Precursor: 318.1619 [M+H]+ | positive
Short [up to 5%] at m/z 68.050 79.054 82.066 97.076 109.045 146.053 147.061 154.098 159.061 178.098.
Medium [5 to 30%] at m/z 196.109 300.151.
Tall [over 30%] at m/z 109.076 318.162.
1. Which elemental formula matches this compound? C17H20FN3O2
2. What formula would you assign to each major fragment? 300.151 C17H19FN3O+; 196.109 C9H14N3O2+; 147.061 C10H8F+; 109.076 C6H9N2+; 109.045 C7H6F+; 97.076 C5H9N2+; 79.054 C6H7+; 68.050 C4H6N+
3. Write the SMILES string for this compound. Cc1cc(C)n(CC(=O)N2CC(O)CC2c2cccc(F)c2)n1
4. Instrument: Bruker timsTOF Pro 2
5. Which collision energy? 20/40/60 eV combined
6. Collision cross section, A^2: 171.8
